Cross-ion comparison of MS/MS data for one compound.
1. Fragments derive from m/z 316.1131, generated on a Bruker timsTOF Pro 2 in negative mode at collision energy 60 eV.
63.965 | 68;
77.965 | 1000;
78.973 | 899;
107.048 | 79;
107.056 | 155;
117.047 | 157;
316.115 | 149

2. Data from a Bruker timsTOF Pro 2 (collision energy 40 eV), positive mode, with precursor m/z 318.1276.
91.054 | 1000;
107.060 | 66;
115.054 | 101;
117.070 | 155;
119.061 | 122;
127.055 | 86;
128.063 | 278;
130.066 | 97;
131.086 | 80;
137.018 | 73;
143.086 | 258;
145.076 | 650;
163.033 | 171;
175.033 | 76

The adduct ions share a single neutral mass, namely 317.1204 from 316.1131 as [M-H]-, 317.1203 from 318.1276 as [M+H]+.
FORMULA: C16H19N3O2S
FRAGMENTS: from the [M-H]- precursor, 117.047 C7H5N2-; 78.973 HNO2S-; 77.965 NO2S-
SMILES: NS(=O)(=O)c1cccnc1N1CCC(Cc2ccccc2)C1
